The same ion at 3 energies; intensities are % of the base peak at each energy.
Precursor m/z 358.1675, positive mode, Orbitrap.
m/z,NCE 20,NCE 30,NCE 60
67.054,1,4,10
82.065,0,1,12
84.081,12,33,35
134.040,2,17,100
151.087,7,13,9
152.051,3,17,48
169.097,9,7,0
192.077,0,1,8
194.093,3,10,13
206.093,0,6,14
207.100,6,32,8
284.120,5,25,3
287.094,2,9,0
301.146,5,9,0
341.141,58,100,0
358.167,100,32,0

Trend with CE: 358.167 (C18H21FN5O2+) dominant early, 134.040 (C8H5FN+) dominant late.
1. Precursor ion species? [M+H]+
2. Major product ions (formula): 341.141 C18H18FN4O2+, 284.120 C16H15FN3O+, 207.100 C10H13N3O2+, 206.093 C10H12N3O2+, 194.093 C9H12N3O2+, 134.040 C8H5FN+, 84.081 C5H10N+, 82.065 C5H8N+
3. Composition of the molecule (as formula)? C18H20FN5O2
4. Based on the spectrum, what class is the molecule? Benzonitriles
5. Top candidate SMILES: c1(=O)n(Cc2cc(F)ccc2C#N)c(N2CCCC(N)C2)cc(=O)n1C
6. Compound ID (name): Trelagliptin
